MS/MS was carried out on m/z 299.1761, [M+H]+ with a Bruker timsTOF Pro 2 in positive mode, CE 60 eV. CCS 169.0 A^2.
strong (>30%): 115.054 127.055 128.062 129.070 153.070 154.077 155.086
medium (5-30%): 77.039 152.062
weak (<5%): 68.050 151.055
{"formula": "C18H22N2O2", "smiles": "COC1CC(C(N)=O)N(CCc2ccc3ccccc3c2)C1"}
